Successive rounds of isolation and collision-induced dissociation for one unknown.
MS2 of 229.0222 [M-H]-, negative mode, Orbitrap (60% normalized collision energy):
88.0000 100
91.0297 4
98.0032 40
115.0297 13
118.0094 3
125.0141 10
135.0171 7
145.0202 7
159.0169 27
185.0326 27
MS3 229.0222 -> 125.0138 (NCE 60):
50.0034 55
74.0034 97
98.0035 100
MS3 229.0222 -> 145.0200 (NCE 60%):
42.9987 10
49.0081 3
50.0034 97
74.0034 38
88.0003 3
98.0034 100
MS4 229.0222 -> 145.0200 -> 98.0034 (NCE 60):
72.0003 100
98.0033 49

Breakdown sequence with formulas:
C9H4F3N2O2- -(CH3F3O2)-> C8HN2-
C9H4F3N2O2- -(CH2F2O2)-> C8H2FN2- -(CH2FN)-> C7N-
What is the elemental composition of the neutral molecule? C9H5F3N2O2
Structure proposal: O=C(O)c1ccn2cc(C(F)(F)F)nc2c1
Record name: 2-(trifluoromethyl)imidazo[1,2-a]pyridine-7-carboxylic acid
